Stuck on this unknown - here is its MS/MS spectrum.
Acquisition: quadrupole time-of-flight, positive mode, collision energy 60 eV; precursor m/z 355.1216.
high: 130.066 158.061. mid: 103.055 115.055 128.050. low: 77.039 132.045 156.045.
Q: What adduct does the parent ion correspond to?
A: [M+H]+
Q: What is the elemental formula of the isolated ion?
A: C20H20ClN2O2+
Q: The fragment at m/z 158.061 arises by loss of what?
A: C10H12ClNO
Q: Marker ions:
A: 77.039 = phenyl
Q: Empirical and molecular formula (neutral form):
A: C20H19ClN2O2
Q: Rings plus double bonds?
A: 12
Q: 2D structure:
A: O=c1[nH]c2ccccc2cc1CN1CCOC(c2ccccc2Cl)C1
